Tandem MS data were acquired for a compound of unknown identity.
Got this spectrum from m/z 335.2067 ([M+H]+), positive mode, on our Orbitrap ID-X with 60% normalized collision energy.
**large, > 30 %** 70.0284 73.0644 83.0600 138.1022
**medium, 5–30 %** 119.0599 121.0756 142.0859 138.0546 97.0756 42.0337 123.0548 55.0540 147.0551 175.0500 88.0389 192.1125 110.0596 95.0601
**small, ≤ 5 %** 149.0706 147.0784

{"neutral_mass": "334.2005", "precursor_ion": "C17H27N4O3+", "fragments": "142.0859 C7H12NO2+, 138.1022 C7H12N3+, 138.0546 C7H8NO2+, 121.0756 C7H9N2+, 119.0599 C7H7N2+, 83.0600 C4H7N2+, 73.0644 C4H9O+, 70.0284 C3H4NO+", "formula": "C17H26N4O3", "rdbe": "7", "groups": "amide, lactam, morpholine, imidazole", "smiles": "CCN1C(=O)CC(C(=O)N2CCOC(C)(C)C2)C1c1nccn1C"}
